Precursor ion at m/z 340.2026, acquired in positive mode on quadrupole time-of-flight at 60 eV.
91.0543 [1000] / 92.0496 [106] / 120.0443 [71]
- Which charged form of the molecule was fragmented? [M+H]+
- MolecularFormula: C20H25N3O2
- What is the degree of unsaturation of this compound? 10
- What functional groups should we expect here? amide, tertiary amine, benzene ring, pyridine, morpholine
- Any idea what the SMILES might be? Cc1ccc(C(=O)NC(C)C2CN(Cc3ccccc3)CCO2)cn1
